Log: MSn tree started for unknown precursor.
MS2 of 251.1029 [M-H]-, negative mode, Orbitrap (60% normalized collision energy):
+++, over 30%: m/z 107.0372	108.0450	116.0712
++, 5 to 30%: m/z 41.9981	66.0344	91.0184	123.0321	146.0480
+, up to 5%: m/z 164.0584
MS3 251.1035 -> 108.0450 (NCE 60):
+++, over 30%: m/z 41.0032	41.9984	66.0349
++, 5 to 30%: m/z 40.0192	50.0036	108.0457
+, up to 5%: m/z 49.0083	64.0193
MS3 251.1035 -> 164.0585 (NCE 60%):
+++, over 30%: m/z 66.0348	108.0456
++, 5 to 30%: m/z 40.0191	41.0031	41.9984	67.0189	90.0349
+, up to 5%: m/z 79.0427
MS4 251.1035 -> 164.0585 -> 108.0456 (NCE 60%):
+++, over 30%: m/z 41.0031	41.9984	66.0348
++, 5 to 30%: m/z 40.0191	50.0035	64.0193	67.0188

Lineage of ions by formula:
C12H15N2O4- -(C6H9NO3)-> C6H6NO-
C12H15N2O4- -(C4H7O2)-> C8H8N2O2- -(C2H2NO)-> C6H6NO-
1. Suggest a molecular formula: C12H16N2O4
2. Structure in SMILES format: [nH]1c(C)ccc(C(=O)N(CCC)CC(=O)O)c1=O
